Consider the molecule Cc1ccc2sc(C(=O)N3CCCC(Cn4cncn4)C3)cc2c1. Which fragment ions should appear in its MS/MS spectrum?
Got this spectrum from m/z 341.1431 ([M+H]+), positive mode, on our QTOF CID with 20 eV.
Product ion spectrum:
mz,intensity,formula
341.1437,471,C18H21N4OS+
272.1109,392,C16H18NOS+
193.1089,150,C9H13N4O+
175.0219,999,C10H7OS+
CCS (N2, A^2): 185.6
